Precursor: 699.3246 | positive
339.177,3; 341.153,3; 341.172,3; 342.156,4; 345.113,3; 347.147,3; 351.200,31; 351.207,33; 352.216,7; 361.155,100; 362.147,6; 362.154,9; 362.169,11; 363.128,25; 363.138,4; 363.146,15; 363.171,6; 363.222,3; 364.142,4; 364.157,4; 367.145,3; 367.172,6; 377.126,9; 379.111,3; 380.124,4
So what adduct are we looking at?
[2M+Na]+
Top-ranked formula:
C17H26N2O3S
Composition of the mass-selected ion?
C34H52N4NaO6S2+
Which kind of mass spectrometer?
Bruker timsTOF Pro 2
Energy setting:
20 eV
CCS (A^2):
256.1
